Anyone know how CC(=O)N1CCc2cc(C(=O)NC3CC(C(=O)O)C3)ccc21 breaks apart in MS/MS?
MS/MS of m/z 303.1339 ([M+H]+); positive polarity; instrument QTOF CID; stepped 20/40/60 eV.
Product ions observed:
    m/z (Th)    abundance
     188.072         1000
     146.061          794
     118.065          264
     117.058           56
     303.135           44
      91.055           40
